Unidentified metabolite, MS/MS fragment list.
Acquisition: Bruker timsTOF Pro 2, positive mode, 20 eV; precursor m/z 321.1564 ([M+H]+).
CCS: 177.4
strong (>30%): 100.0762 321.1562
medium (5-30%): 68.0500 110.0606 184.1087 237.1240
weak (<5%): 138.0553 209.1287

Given [M+H]+, one obtains M = 321.1564 - 1.0073 = 320.1491 Da.
Tolerance 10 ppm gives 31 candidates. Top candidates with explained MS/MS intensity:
C12H21FN4O5 -1.5 ppm, 100%
C15H20N4O4 +2.1 ppm, 100%
C10H21ClN8O2 +4.8 ppm, 100%
C9H21N8O3P +5.3 ppm, 100%
C13H17FN8O -5.7 ppm, 100%
Tied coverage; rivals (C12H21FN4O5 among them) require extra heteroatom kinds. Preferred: C15H20N4O4, +2.1 ppm, RDBE 8.
Can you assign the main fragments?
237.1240 C12H17N2O3+, loss of C3H4N2O
184.1087 C8H14N3O2+, loss of C7H7NO2
110.0606 C6H8NO+, loss of C9H13N3O3
100.0762 C5H10NO+, loss of C10H11N3O3
68.0500 C4H6N+, loss of C11H15N3O4
The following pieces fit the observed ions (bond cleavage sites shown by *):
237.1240 *C1CC(OC)CN1C(=O)Cc1c(C)noc1C
184.1087 *N1CC(OC)CC1c1nc(C)no1
110.0606 *Cc1c(C)noc1C
100.0762 *C1CC(OC)CN1*
Identified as COC1CC(c2nc(C)no2)N(C(=O)Cc2c(C)noc2C)C1 (molecular formula C15H20N4O4).
